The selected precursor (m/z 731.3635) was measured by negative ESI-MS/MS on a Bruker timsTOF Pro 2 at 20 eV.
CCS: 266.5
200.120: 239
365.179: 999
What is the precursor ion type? [2M-H]-
Suggest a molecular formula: C21H23FN4O
Structure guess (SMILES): CC(NC(=O)N1CCC(c2nc3ccccc3[nH]2)CC1)c1ccc(F)cc1
Name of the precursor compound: 4-(1H-1,3-benzodiazol-2-yl)-N-[1-(4-fluorophenyl)ethyl]piperidine-1-carboxamide
